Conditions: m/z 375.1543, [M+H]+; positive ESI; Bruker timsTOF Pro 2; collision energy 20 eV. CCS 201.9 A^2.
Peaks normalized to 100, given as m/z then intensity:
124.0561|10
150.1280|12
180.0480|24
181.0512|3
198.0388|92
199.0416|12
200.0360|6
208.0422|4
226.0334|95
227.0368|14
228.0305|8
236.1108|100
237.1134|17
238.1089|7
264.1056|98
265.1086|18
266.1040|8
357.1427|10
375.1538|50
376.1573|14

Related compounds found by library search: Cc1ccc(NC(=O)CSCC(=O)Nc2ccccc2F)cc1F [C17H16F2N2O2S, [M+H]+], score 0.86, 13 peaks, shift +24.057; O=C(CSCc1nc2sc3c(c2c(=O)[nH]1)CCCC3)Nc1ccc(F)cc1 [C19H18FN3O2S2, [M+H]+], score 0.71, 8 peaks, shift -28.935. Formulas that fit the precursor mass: C20H23FN2O2S (+1.6 ppm), C17H21F3N2O4 (+4.5 ppm), C17H27O7P (-6.5 ppm); 106 CHNOPSFCl formulas within 10 ppm. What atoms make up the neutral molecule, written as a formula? C20H23FN2O2S. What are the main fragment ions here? 264.1056 C14H18NO2S+; 236.1108 C13H18NOS+; 226.0334 C10H9FNO2S+. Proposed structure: CC(C)(C)c1ccc(NC(=O)CSCC(=O)Nc2ccc(F)cc2)cc1. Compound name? N-(4-tert-butylphenyl)-2-({[(4-fluorophenyl)carbamoyl]methyl}sulfanyl)acetamide.
